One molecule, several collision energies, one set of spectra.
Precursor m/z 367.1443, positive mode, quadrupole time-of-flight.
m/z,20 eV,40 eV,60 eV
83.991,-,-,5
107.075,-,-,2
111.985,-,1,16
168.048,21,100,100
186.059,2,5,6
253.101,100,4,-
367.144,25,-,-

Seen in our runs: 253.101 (C12H17N2O2S+) tops the low-energy scan, 168.048 (C8H10NOS+) tops the high-energy scan.
Give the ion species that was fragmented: [M+H]+
Which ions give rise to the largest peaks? 253.101 C12H17N2O2S+, 168.048 C8H10NOS+, 111.985 C4H2NOS+
Which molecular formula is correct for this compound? C16H22N4O4S
Give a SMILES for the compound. COCc1nc(C2COCCN2C(=O)c2csc(C(C)(C)C)n2)no1
